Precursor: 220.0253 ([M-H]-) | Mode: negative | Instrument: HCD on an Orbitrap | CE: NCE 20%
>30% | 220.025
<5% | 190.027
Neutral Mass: 221.0324
Candidate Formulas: C10H7NO5 (+0.7 ppm), C8H9F2NO2S (+1.7 ppm), C5H8ClN5O3 (+4.6 ppm); 7 CHNOPSFCl formulas within 5 ppm
Formula: C10H7NO5
Class: Phenylpropanoids and polyketides / Coumarins and derivatives
Groups: phenol, nitro, benzene ring
Smiles: Cc1cc(=O)oc2c([N+](=O)[O-])c(O)ccc12
